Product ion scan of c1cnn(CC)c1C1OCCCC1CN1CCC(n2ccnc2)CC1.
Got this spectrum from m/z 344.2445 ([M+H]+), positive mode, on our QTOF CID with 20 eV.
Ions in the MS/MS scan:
98.096/55 = C6H12N+; 164.118/8 = C9H14N3+
192.150/14 = C11H18N3+; 276.207/36 = C16H26N3O+
344.244/100 = C19H30N5O+
Ion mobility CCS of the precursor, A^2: 176.7
